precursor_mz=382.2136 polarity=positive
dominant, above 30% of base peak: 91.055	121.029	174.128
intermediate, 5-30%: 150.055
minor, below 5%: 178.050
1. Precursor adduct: [M+H]+
2. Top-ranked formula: C22H27N3O3
3. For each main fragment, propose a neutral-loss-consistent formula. 174.128 C12H16N+; 150.055 C8H8NO2+; 121.029 C7H5O2+; 91.055 C7H7+
4. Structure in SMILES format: c1cccc(OCC(N)=O)c1C(=O)N(C)C1CCN(Cc2ccccc2)CC1
5. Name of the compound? N-(1-benzylpiperidin-4-yl)-2-(carbamoylmethoxy)-N-methylbenzamide
6. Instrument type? Bruker timsTOF Pro 2
7. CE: 40 eV
8. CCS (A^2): 187.6
